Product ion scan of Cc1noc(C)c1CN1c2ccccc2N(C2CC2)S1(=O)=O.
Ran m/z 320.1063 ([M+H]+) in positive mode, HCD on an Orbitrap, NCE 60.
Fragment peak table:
MZ=42.0337|INT=286 C2H4N+
MZ=43.0177|INT=284
MZ=53.0383|INT=224
MZ=68.0491|INT=908 C4H6N+
MZ=82.0647|INT=518 C5H8N+
MZ=110.0596|INT=241 C6H8NO+
MZ=116.0490|INT=265 C8H6N+
MZ=119.0600|INT=999
MZ=130.0647|INT=424 C9H8N+
MZ=156.0678|INT=268
MZ=169.0758|INT=401 C11H9N2+
MZ=195.0914|INT=407
